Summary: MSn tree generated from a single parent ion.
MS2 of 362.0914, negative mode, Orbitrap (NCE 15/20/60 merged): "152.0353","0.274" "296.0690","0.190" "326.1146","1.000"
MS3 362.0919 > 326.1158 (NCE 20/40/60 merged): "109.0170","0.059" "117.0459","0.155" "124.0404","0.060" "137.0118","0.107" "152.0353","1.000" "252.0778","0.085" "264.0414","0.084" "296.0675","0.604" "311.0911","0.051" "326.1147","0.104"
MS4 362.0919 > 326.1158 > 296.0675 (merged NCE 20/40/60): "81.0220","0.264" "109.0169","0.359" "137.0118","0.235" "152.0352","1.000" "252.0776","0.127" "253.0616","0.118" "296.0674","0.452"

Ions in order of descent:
C17H17ClN3O4- -(ClH)-> C17H16N3O4- -(C2H6)-> C15H10N3O4-
1. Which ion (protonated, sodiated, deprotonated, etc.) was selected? [M+Cl]-
2. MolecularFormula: C17H17N3O4
3. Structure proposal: COc1cc(NC(=O)c2n[nH]c3ccccc23)cc(OC)c1OC
